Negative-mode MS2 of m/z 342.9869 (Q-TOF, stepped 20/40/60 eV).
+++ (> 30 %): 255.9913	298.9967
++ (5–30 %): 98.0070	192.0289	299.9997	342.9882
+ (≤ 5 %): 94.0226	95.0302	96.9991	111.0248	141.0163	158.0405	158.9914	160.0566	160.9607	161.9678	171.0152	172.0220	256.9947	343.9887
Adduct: [M-H]-
Formula: C12H9FN2O5S2
Smiles: NC(=O)c1sccc1NS(=O)(=O)c1ccc(C(=O)O)c(F)c1
